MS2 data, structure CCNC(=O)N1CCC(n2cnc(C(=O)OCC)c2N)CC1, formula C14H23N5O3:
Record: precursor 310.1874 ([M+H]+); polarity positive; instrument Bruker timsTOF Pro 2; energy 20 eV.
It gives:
-----
84.0808 -> I=10 C5H10N+
155.1184 -> I=17 C8H15N2O+
168.0771 -> I=3 C7H10N3O2+
193.1090 -> I=4 C9H13N4O+
264.1460 -> I=100 C12H18N5O2+
310.1877 -> I=23 C14H24N5O3+
-----
CCS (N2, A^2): 177.1
